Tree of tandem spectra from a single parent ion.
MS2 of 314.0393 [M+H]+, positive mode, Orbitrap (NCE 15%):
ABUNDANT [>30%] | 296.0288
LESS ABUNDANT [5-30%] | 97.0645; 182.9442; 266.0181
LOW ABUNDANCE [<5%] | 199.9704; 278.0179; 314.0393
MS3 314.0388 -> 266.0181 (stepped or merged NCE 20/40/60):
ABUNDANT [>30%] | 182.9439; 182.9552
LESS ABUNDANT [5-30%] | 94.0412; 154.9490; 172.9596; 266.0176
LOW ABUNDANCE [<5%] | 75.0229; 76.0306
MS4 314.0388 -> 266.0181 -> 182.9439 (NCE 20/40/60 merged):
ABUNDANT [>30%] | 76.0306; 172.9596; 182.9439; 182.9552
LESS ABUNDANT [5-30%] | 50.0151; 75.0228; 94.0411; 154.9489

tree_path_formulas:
C13H17BrNO3+ -(CH4O2)-> C12H13BrNO+ -(C5H9N)-> C7H4BrO+
- Formula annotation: C13H16BrNO3
- Structure, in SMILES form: O=C(NCC1(O)CCOCC1)c1cccc(Br)c1
